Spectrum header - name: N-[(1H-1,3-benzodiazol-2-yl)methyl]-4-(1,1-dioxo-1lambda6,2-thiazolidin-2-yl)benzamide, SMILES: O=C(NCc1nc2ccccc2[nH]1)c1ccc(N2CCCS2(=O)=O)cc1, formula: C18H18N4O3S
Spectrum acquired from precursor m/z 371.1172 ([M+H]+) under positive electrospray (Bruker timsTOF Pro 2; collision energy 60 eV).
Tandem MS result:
(77.039, 8) C6H5+
(78.034, 7)
(104.050, 23) C7H6N+
(117.058, 7) C8H7N+
(131.061, 5) C8H7N2+
(131.074, 3) C9H9N+
(132.045, 100) C8H6NO+
(158.061, 2) C10H8NO+
(160.076, 3) C10H10NO+
(176.071, 2)
(224.038, 25) C10H10NO3S+
CCS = 197.2
